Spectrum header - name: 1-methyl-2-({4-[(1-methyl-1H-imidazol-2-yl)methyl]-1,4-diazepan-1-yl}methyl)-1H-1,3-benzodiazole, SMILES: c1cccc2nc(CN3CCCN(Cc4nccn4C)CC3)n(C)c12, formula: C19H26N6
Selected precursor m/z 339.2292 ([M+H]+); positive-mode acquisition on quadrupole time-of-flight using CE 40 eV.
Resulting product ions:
mz,intensity,formula
83.0600,10,C4H7N2+
84.0800,6,C5H10N+
95.0603,100,C5H7N2+
96.0804,9,C6H10N+
97.0761,5,C5H9N2+
109.0760,6,C6H9N2+
111.0917,25,C6H11N2+
112.0989,21,C6H12N2+
125.1075,64,C7H13N2+
133.0756,11,C8H9N2+
136.0869,13,C7H10N3+
138.1027,41,C7H12N3+
145.0761,53,C9H9N2+
150.1028,7,C8H12N3+
164.1180,5,C9H14N3+
186.1028,7,C11H12N3+
188.1180,26,C11H14N3+
200.1187,4,C12H14N3+
207.1609,24,C11H19N4+
257.1755,10,C15H21N4+
